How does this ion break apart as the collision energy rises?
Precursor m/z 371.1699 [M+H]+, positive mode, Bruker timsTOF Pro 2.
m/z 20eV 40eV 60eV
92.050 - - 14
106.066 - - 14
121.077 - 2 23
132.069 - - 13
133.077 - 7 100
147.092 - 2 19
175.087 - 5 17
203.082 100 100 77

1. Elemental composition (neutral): C17H21F3N4O2
2. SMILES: N1(CC(F)(F)F)CCN(C(=O)c2ccc3c(c2)NC(=O)CCN3C)CC1
